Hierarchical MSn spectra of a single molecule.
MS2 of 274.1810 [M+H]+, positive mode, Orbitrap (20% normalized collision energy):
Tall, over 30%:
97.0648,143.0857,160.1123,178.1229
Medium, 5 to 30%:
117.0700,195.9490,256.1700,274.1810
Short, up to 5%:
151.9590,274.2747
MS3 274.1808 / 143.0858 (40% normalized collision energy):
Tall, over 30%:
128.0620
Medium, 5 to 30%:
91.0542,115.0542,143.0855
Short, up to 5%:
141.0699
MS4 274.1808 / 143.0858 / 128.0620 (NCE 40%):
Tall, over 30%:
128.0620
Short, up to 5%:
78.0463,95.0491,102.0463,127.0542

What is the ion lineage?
C17H24NO2+, minus C6H13NO2 gives C11H11+, minus CH3 gives C10H8+
Give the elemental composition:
C17H23NO2
What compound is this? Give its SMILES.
CC1(C)CC1C(=O)NCC1CCC(c2ccccc2)O1
